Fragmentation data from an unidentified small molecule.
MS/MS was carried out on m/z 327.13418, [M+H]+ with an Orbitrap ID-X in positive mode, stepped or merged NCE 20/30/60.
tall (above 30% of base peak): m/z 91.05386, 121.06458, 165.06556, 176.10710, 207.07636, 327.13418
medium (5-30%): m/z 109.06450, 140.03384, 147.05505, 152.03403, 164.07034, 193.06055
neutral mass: 326.1267
formula: C18H18N2O4
smiles: COc1ccccc1CN(C(=O)c1cncc(C(=O)O)c1)C1CC1
